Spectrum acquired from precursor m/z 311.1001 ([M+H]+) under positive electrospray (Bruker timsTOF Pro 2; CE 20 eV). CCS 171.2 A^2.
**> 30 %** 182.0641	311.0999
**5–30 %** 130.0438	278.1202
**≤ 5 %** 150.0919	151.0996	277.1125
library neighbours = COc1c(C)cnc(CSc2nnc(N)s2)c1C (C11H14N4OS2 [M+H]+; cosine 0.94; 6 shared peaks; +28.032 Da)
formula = C13H18N4OS2
groups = methoxy; thioether; pyridine
smiles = CCNc1nnc(SCc2ncc(C)c(OC)c2C)s1
